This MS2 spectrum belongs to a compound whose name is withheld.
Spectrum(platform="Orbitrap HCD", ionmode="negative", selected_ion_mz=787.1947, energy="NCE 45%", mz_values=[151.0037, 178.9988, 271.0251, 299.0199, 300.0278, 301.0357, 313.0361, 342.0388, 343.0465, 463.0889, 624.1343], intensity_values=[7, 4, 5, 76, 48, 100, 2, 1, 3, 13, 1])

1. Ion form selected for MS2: [M-H]-
2. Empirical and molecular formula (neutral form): C33H40O22
3. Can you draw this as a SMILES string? O=c1c(OC2OC(CO)C(O)C(O)C2O)c(-c2ccc(O)c(O)c2)oc2cc(OC3OC(COC4OC(CO)C(O)C(O)C4O)C(O)C(O)C3O)cc(O)c12
4. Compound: Quercetin 3-O-beta-D-glucose-7-O-beta-D-gentiobioside
5. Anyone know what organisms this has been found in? Gleditsia triacanthos
